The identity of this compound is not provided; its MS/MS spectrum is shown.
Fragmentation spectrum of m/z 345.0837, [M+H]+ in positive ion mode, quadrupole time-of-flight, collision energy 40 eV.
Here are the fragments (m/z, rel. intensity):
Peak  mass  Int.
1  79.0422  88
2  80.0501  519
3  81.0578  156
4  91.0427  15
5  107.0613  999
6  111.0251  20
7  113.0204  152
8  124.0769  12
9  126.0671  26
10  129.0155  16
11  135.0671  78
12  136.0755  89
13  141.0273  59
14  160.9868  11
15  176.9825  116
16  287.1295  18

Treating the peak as [M+H]+ leaves a neutral of 345.0837 - 1.0073 = 344.0764 Da.
formula_candidates=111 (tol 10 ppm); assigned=C13H14F2N4O3S; error=+2.8 ppm; rdbe=8
Taking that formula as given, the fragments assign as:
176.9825 C6H3F2O2S+, loss of C7H12N4O
113.0204 C6H3F2+, loss of C7H12N4O3S
For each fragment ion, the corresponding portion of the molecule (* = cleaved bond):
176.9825 *S(=O)(=O)c1cccc(F)c1F
113.0204 *c1cccc(F)c1F
Final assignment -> 4-[(3S,4S)-1-(2,3-difluorobenzenesulfonyl)-4-methoxypyrrolidin-3-yl]-1H-1,2,3-triazole, C13H14F2N4O3S, COC1CN(S(=O)(=O)c2cccc(F)c2F)CC1c1c[nH]nn1
